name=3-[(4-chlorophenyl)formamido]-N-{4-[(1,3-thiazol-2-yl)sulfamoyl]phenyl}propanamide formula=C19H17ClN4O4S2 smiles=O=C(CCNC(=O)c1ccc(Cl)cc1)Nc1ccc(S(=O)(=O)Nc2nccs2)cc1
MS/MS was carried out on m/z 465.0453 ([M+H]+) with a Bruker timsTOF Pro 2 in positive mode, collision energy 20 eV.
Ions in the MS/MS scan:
30-100% | 210.0321 [C10H9ClNO2+] 256.0215
5-30% | 138.9949 [C7H4ClO+] 156.0115 [C6H6NO2S+] 365.0367 465.0462 [C19H18ClN4O4S2+]
CCS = 210.4
